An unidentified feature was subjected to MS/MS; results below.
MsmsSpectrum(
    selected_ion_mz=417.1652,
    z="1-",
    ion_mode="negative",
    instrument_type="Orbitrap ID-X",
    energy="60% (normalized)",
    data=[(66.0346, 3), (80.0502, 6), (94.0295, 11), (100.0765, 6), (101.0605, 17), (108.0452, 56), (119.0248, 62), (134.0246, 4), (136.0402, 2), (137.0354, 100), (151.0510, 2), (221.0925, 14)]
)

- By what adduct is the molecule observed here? [M+HCOO]-
- Empirical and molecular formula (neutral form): C20H24N2O5
- Top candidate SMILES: CC(C)CC(=O)NCCn1cc(C(=O)O)c(=O)cc1C(O)c1ccccc1
